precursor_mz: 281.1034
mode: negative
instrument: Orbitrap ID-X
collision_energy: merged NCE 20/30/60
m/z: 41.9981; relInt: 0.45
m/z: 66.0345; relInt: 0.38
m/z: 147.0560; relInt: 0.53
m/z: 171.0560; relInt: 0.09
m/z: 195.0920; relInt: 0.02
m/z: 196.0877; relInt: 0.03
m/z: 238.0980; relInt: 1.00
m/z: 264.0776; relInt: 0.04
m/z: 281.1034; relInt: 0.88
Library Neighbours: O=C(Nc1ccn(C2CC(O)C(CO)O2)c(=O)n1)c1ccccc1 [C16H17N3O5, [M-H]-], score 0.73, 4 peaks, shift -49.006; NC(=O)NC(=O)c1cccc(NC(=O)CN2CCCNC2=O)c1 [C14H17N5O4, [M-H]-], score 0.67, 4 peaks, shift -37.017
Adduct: [M-H]-
Formula: C15H14N4O2
Precursor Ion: C15H13N4O2-
Neutral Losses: H3N (ammonia) to 264.0776, CHNO (isocyanic acid) to 238.0980
Groups: lactam, urea, benzene ring
Smiles: CC(=C1C(=O)Nc2ccc(NC(N)=O)cc21)c1ccc[nH]1
